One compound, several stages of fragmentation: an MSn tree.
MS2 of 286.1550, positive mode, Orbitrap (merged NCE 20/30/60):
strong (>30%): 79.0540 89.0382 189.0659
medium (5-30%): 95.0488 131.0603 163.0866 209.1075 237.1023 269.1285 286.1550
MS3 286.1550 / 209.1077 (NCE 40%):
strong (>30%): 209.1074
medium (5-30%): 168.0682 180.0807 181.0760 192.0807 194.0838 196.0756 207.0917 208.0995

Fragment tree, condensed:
C16H20N3O2+, minus C2H7NO2 gives C14H13N2+
ADDUCT: [M+H]+
FORMULA: C16H19N3O2
SMILES: COCc1ccc(-c2noc(C3CC(N)C4CC34)n2)cc1
